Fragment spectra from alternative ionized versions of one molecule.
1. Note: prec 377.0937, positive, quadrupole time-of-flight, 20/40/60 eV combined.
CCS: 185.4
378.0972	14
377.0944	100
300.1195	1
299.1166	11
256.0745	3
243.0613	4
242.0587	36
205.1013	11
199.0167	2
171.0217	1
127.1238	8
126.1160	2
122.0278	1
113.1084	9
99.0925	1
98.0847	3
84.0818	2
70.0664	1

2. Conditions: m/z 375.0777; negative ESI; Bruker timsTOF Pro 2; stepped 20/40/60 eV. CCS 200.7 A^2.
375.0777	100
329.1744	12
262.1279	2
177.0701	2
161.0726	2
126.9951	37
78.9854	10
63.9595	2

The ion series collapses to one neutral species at 376.0864 from 377.0937 as [M+H]+; 376.0850 from 375.0777 as [M-H]-.
What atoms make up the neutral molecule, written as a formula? C15H21ClN2O5S. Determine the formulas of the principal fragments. from the [M+H]+ precursor, 299.1166 C14H20ClN2O3+, 242.0587 C11H13ClNO3+, 205.1013 C8H17N2O2S+, 127.1238 C7H15N2+, 113.1084 C6H13N2+. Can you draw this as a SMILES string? CC1CN(CCOc2ccc(C(=O)O)cc2Cl)CCN1S(C)(=O)=O.
